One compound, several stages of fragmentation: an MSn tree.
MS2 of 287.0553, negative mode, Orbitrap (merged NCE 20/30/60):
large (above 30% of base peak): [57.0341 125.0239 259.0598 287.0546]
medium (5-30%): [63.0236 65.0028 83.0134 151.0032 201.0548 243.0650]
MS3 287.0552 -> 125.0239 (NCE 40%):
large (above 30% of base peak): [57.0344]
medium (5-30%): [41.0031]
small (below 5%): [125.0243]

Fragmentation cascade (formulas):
C15H11O6- -(C9H6O3)-> C6H5O3-
Precursor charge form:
[M-H]-
Neutral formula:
C15H12O6
Biosynthesis-based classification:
Shikimates and Phenylpropanoids > Flavonoids > Dihydroflavonols
Structure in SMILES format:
c12c(O)cc(O)cc1OC(c1ccc(O)cc1)C(O)C2=O
Proper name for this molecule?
aromadendrin
Which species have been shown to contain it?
Maclura cochinchinensis, Annona muricata and others
